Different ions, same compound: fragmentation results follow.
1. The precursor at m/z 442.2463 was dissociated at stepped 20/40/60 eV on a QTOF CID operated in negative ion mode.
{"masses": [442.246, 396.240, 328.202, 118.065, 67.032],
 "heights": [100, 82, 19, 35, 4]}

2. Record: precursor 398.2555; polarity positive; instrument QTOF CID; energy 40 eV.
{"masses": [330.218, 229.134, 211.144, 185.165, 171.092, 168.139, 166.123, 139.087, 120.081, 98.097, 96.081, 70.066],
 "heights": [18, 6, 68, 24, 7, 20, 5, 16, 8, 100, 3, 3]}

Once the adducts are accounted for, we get 397.2481 from 442.2463 as [M+HCOO]-, 397.2482 from 398.2555 as [M+H]+.
Q: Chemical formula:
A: C22H31N5O2
Q: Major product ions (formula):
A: from the [M+HCOO]- precursor, 396.240 C22H30N5O2-; 328.202 C19H26N3O2-; 118.065 C8H8N-; 67.032 C3H3N2-
Q: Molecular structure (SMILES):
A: O=C(NCc1ccc(Cn2cccn2)cc1)NC1CCN(CC2CCOC2)CC1
